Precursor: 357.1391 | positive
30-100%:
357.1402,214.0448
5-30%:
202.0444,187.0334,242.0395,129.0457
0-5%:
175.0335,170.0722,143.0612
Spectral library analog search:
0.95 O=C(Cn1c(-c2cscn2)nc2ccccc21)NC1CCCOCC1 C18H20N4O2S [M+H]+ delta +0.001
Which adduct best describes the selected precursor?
[M+H]+
Determine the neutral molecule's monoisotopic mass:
356.1307
Formula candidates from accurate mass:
C9H22FN8O2PS (+2.9 ppm), C18H20N4O2S (+3.2 ppm), C13H26FN2O4PS (-4.7 ppm), C14H26ClFN2O3S (-5.2 ppm), C12H23Cl2FN6O (+6.7 ppm); 84 CHNOPSFCl formulas within 10 ppm
Top-ranked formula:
C18H20N4O2S
Assign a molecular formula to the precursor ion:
C18H21N4O2S+
Write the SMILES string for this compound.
O=C(Cn1c(-c2cscn2)nc2ccccc21)NCC1CCOCC1
Instrument:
Bruker timsTOF Pro 2
Energy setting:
stepped 20/40/60 eV
